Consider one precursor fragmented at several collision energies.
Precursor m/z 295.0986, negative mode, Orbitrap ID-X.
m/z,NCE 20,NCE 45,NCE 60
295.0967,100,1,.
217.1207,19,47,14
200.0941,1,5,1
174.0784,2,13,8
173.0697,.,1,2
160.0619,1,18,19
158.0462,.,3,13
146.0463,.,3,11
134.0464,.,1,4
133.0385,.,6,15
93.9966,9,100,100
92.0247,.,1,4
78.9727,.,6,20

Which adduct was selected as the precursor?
[M-H]-
Can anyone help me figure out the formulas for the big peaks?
217.1207 C10H13N6-, 174.0784 C8H8N5-, 160.0619 C7H6N5-, 158.0462 C7H4N5-, 146.0463 C6H4N5-, 133.0385 C5H3N5-, 93.9966 CH4NO2S-, 78.9727 HNO2S-
Write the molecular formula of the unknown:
C11H16N6O2S
What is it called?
6-[(3S)-4-methanesulfonyl-3-methylpiperazin-1-yl]-7H-purine
Structure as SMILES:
CC1CN(c2ncnc3nc[nH]c23)CCN1S(C)(=O)=O
